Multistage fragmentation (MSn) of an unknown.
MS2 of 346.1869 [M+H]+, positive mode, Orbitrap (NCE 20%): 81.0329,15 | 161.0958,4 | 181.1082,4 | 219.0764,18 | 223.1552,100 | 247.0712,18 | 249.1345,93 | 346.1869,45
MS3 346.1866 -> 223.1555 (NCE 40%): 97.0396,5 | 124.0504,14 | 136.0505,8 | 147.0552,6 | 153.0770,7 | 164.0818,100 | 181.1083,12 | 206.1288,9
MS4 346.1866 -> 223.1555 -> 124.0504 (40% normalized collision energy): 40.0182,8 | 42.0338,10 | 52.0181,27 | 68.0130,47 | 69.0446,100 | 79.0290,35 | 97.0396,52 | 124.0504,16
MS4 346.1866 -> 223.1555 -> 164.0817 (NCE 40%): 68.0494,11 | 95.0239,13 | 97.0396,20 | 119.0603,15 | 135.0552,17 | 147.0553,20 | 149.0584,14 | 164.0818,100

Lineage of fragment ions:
C17H24N5O3+ -(C6H5NO2)-> C11H19N4O+ -(C6H13N)-> C5H6N3O+
C17H24N5O3+ -(C6H5NO2)-> C11H19N4O+ -(C3H9N)-> C8H10N3O+
{"formula": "C17H23N5O3", "smiles": "CCCOc1nccnc1N1CCC(NC(=O)NCc2ccco2)C1", "name": "1-[(FURAN-2-YL)METHYL]-3-[1-(3-PROPOXYPYRAZIN-2-YL)PYRROLIDIN-3-YL]UREA"}
